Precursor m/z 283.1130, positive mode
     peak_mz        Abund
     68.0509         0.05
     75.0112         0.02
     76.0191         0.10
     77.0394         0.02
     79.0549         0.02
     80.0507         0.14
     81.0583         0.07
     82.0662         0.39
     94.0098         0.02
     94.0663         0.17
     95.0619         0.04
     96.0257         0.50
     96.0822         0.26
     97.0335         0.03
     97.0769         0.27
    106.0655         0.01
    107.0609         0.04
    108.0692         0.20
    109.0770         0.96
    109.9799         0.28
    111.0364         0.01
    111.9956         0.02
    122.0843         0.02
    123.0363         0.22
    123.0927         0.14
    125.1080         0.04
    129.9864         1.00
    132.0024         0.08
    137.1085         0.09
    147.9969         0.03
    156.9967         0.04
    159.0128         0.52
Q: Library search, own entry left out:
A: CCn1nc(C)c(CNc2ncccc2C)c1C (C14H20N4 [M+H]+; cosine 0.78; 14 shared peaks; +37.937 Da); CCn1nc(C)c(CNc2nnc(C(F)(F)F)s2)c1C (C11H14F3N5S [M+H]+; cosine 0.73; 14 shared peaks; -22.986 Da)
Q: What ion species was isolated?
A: [M+H]+
Q: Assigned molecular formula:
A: C13H16ClFN4
Q: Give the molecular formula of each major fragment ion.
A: 159.0128 C6H5ClFN2+, 129.9864 C5H2ClFN+, 109.9799 C5HClN+, 109.0770 C6H9N2+, 96.0257 C5H3FN+
Q: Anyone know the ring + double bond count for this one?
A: 7
Q: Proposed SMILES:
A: CCn1nc(C)c(CNc2ncc(F)cc2Cl)c1C
Q: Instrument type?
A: Bruker timsTOF Pro 2
Q: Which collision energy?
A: 60 eV
